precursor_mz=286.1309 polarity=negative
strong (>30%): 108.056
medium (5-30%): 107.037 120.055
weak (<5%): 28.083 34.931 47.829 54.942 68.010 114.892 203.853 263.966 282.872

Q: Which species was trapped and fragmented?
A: [M-H]-
Q: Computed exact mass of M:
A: 287.1382
Q: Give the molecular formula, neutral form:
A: C14H17N5O2
Q: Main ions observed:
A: 120.055 C6H6N3-, 108.056 C5H6N3-
Q: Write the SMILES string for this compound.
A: Cc1ccncc1C(=O)NCC1CCOC1c1ncn[nH]1
Q: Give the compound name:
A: 4-methyl-N-{[(2S,3S)-2-(1H-1,2,4-triazol-5-yl)oxolan-3-yl]methyl}pyridine-3-carboxamide
Q: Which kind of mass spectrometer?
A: Bruker timsTOF Pro 2
Q: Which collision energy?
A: 60 eV
Q: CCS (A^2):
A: 173.2
